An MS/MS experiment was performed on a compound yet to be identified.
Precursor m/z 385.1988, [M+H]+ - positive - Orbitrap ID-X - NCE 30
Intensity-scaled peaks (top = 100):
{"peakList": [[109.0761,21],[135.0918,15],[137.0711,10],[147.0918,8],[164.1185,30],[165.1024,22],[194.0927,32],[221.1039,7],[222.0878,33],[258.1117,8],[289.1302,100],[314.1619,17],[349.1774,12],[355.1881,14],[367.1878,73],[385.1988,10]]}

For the [M+H]+ case the neutral comes to 385.1988 - 1.0073 = 384.1915 Da.
40 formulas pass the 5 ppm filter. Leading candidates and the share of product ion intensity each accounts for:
C14H27F3N6OS -1.0 ppm, 69%
C10H26FN10O3P +1.1 ppm, 90%
C19H24N6O3 +1.4 ppm, 97%
With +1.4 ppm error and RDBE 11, C19H24N6O3 fits the fragments better than the alternatives.
Product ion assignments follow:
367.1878 C19H23N6O2+, loss of water (H2O)
314.1619 C16H20N5O2+, loss of C3H5NO
289.1302 C14H17N4O3+, loss of C5H8N2
194.0927 C9H12N3O2+, loss of C10H13N3O
165.1024 C9H13N2O+, loss of C10H12N4O2
164.1185 C9H14N3+, loss of C10H11N3O3
109.0761 C6H9N2+, loss of C13H16N4O3
Fragments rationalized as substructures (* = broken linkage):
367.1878 *CCC(NC(=O)c1cc(N2CCNC(=O)C2)ccn1)C(*)c1cnn(C)c1C
289.1302 *C1OCCC1NC(=O)c1cc(N2CCNC(=O)C2)ccn1
165.1024 *C1CCOC1c1cnn(C)c1C
109.0761 *C(*)c1cnn(C)c1C
Best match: Cc1c(C2OCCC2NC(=O)c2cc(N3CCNC(=O)C3)ccn2)cnn1C [C19H24N6O3]
